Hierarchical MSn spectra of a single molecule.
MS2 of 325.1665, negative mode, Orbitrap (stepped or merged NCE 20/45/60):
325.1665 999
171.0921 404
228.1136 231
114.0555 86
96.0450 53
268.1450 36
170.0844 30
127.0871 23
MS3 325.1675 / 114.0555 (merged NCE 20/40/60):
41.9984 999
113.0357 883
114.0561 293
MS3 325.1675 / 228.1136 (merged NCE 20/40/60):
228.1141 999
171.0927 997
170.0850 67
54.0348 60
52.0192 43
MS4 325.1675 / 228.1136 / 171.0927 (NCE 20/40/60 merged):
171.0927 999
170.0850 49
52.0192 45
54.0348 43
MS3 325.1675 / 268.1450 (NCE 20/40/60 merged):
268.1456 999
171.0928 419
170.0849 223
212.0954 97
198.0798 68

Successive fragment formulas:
C18H21N4O2-, minus C5H7NO gives C13H14N3O-, minus C2H3NO gives C11H11N2-
C18H21N4O2-, minus C2H3NO gives C16H18N3O-
Which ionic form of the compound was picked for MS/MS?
[M-H]-
MolecularFormula:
C18H22N4O2
Structure, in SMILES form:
Cc1cccc(-c2nc(C(=O)N3CC(=O)N(C)C(C)C3)c(C)[nH]2)c1
